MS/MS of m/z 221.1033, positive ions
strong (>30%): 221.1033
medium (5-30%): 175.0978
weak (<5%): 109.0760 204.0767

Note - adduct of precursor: [M+H]+. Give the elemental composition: C10H12N4O2. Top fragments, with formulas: 175.0978 C9H11N4+. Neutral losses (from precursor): CH2O2 (formic acid (or H2O + CO)) to 175.0978. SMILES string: Cc1nn(C)cc1-c1ccn(CC(=O)O)n1. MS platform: Orbitrap ID-X. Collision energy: 20% (normalized).
